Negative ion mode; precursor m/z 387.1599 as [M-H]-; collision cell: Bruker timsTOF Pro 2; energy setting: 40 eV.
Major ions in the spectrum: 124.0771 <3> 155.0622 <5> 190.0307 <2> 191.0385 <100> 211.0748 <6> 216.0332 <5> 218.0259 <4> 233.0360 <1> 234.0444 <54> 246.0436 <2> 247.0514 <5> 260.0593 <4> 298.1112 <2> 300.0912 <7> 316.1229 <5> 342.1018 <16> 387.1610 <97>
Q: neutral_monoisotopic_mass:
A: 388.1666
Q: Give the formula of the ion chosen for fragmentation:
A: C20H24ClN4O2-
Q: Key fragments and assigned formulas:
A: 342.1018 C18H17ClN3O2-, 316.1229 C17H19ClN3O-, 300.0912 C16H15ClN3O-, 234.0444 C11H9ClN3O-, 191.0385 C10H8ClN2-
Q: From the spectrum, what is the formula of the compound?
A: C20H25ClN4O2
Q: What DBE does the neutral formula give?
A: 10
Q: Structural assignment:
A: CCNC(=O)CC1CCCCN1C(=O)c1nc(-c2cccc(Cl)c2)[nH]c1C
